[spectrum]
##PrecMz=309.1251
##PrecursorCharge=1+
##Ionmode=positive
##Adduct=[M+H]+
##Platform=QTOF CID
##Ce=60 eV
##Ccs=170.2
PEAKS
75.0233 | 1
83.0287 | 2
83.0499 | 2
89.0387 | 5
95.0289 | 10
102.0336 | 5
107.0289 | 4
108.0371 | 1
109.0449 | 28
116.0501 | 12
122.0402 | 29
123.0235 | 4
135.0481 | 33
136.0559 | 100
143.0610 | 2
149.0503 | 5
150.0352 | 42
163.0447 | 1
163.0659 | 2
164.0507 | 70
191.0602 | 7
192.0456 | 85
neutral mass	308.1172
candidate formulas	C7H19ClF2N6O3 (+1.0 ppm), C15H17FN2O4 (+1.9 ppm), C11H16N8OS (+3.4 ppm), C23H16O (-7.4 ppm); 44 CHNOPSFCl formulas within 10 ppm
formula	C15H17FN2O4
fragments	192.0456 C10H7FNO2+; 164.0507 C9H7FNO+; 150.0352 C8H5FNO+; 136.0559 C8H7FN+; 135.0481 C8H6FN+; 122.0402 C7H5FN+; 109.0449 C7H6F+; 95.0289 C6H4F+
diagnostic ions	109.0449 = fluorobenzyl
smiles	O=C1CCc2cc(C(=O)NC3(CO)CCOC3)c(F)cc2N1
